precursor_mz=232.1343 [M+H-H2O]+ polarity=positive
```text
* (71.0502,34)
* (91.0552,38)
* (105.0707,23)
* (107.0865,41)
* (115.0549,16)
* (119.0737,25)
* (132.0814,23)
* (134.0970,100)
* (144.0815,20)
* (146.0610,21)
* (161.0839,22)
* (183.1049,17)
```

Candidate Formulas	C11H20FNO4 (-0.2 ppm), C14H19NO3 (+4.4 ppm), C11H23NO3S (-9.1 ppm); 8 CHNOPSFCl formulas within 10 ppm
Formula	C14H19NO3
Smiles	Cc1cc(C)c(NC(=O)C2CCCO2)cc1CO
Name	(2S)-N-[5-(hydroxymethyl)-2,4-dimethylphenyl]oxolane-2-carboxamide
Instrument	Bruker timsTOF Pro 2
Collision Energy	40 eV
